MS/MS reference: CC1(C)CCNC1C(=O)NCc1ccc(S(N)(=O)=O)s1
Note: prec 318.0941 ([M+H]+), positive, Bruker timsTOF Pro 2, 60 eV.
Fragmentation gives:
low abundance, below 5%: [81.070 [C6H9+]; 79.055 [C6H7+]; 69.071 [C5H9+]]
less abundant, 5-30%: [82.066 [C5H8N+]; 83.073 [C5H9N+]; 96.081 [C6H10N+]; 112.022 [C5H6NS+]; 68.050 [C4H6N+]]
abundant, above 30% of base peak: [98.097 [C6H12N+]]
CCS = 177.8
